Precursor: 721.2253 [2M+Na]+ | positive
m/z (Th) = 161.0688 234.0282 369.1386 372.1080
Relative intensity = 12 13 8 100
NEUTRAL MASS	349.1193
FORMULA	C17H20ClN3O3
FRAGMENTS	372.1080 C17H20ClN3NaO3+, 161.0688 C7H10N2NaO+
SMILES	COCC(NC(=O)Nc1c(C)noc1C1CC1)c1ccc(Cl)cc1
NAME	1-[1-(4-chlorophenyl)-2-methoxyethyl]-3-(5-cyclopropyl-3-methyl-1,2-oxazol-4-yl)urea
INSTRUMENT	Bruker timsTOF Pro 2
COLLISION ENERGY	40 eV
CCS	265.8
